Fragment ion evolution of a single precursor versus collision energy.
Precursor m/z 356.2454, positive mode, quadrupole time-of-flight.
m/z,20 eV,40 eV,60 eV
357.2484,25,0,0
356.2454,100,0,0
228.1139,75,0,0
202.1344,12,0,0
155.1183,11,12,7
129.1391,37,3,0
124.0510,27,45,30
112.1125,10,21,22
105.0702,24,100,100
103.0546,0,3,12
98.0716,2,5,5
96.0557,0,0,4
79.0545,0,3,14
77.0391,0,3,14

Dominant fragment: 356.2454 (C20H30N5O+) at low energy, 105.0702 (C8H9+) at high energy.
ADDUCT	[M+H]+
FRAGMENTS	228.1139 C13H14N3O+; 202.1344 C12H16N3+; 155.1183 C8H15N2O+; 129.1391 C7H17N2+; 124.0510 C5H6N3O+; 112.1125 C7H14N+; 105.0702 C8H9+; 103.0546 C8H7+
FORMULA	C20H29N5O
SMILES	Cc1cn(C(C)c2ccccc2)nc1NC(=O)NCC1CCN(C)CC1
